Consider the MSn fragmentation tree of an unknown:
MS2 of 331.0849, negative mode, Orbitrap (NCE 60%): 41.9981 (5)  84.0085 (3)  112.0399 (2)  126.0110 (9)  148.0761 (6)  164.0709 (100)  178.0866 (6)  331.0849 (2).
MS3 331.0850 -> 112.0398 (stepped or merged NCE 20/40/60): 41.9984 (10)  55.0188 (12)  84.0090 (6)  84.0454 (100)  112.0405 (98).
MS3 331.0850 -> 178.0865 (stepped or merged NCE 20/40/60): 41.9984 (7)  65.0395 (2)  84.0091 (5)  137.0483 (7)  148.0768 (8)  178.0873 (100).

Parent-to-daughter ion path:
C17H16ClN2O3- -(C12H10ClNO)-> C5H6NO2-
C17H16ClN2O3- -(C7H4ClNO)-> C10H12NO2-
{"adduct": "[M-H]-", "formula": "C17H17ClN2O3", "smiles": "O=C(CN1C(=O)C2C3CCC(C3)C2C1=O)Nc1cccc(Cl)c1"}
